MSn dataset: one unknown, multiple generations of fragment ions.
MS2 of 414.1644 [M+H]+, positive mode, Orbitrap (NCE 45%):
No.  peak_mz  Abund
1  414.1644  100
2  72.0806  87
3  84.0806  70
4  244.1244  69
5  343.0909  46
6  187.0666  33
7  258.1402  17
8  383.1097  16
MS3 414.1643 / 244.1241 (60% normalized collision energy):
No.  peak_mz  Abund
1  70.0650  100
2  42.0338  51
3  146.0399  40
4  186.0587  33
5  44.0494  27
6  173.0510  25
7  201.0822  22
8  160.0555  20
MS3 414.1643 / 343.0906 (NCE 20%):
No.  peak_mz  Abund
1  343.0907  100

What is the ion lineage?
C22H25FN3O2S+, minus C8H10O2S gives C14H15FN3+
C22H25FN3O2S+, minus C4H9N gives C18H16FN2O2S+
1. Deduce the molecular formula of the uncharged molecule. C22H24FN3O2S
2. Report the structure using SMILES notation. CCN1CCN(c2c(S(=O)(=O)c3ccc(C)cc3)cnc3ccc(F)cc23)CC1
